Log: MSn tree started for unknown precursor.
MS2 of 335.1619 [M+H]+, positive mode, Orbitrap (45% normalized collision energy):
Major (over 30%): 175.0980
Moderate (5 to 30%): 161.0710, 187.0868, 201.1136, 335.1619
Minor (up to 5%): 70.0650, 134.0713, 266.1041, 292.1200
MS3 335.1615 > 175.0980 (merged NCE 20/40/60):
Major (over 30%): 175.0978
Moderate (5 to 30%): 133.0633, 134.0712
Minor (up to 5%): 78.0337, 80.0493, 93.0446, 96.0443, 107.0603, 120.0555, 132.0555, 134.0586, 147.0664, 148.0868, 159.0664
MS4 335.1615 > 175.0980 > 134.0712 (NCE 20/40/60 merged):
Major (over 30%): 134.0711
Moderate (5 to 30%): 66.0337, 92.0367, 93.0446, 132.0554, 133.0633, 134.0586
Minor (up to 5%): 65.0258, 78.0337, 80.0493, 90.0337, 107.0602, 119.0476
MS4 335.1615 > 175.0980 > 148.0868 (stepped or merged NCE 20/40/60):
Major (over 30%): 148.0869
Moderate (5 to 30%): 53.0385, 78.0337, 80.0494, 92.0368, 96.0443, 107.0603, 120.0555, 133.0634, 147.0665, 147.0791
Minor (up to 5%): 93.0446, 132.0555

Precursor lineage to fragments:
C18H19N6O+ -(C9H8N2O)-> C9H11N4+ -(C2H3N)-> C7H8N3+
C18H19N6O+ -(C9H8N2O)-> C9H11N4+ -(CHN)-> C8H10N3+
What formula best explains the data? C18H18N6O
Which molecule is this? 2-(4-{3-methyl-3H-imidazo[4,5-b]pyridin-2-yl}piperazin-1-yl)-1,3-benzoxazole
Any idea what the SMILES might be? Cn1c(N2CCN(c3nc4ccccc4o3)CC2)nc2cccnc21
